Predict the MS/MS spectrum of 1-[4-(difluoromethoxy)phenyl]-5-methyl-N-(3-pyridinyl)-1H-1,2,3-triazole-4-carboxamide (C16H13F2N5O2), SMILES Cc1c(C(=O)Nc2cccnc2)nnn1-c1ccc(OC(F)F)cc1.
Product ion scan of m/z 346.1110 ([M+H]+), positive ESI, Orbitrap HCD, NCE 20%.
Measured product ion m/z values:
94.0524	7%
95.0602	8% C5H7N2+
121.0395	23% C6H5N2O+
135.0551	5%
184.0570	5%
250.0976	38%
251.0816	8%
278.0927	8%
290.1104	5%
298.0990	6%
318.1050	34%
346.1109	100% C16H14F2N5O2+
